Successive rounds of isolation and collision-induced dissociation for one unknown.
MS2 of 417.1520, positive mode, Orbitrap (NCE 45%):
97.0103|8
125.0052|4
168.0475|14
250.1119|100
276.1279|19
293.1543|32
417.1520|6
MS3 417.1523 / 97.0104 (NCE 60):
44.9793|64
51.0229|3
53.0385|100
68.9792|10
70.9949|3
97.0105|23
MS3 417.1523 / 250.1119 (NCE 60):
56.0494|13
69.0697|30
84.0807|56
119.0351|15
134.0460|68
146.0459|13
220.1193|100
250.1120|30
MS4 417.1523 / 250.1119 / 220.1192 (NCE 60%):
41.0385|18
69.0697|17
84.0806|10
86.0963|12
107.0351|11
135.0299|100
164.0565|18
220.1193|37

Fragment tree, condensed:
C19H25N6OS2+, minus C14H20N6OS gives C5H5S+
C19H25N6OS2+, minus C8H9NOS gives C11H16N5S+
Which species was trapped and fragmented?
[M+H]+
Deduce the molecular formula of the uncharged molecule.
C19H24N6OS2
Structure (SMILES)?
CSc1nc(N2CCCCC2)c2cnn(CCNC(=O)Cc3cccs3)c2n1
